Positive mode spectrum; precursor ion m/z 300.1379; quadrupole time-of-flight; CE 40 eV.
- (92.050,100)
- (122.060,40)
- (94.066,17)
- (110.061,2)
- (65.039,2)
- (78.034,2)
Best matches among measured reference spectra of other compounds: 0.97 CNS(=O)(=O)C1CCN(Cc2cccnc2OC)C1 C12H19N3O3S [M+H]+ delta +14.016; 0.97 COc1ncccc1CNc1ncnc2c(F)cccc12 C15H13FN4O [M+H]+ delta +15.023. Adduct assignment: [M+H]+. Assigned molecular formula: C13H21N3O3S. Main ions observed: 122.060 C7H8NO+; 94.066 C6H8N+; 92.050 C6H6N+. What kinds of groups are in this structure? methoxy; tertiary amine; sulfonamide; pyridine; pyrrolidine. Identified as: N-ethyl-1-[(2-methoxypyridin-3-yl)methyl]pyrrolidine-3-sulfonamide. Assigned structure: CCNS(=O)(=O)C1CCN(Cc2cccnc2OC)C1.
